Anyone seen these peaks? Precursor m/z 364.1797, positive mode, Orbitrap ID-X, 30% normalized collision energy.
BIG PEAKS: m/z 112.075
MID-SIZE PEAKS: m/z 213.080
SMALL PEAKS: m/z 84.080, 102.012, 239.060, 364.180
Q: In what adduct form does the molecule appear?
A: [M+H]+
Q: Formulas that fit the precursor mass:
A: C17H25N5O2S (-1.3 ppm), C18H31Cl2NO2 (-2.1 ppm), C18H26N3O3P (+3.4 ppm); 26 CHNOPSFCl formulas within 5 ppm
Q: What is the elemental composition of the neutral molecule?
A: C17H25N5O2S
Q: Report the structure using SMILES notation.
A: O=C(Nc1nncs1)C1CCN(C(=O)NCC2CC3CCC2C3)CC1
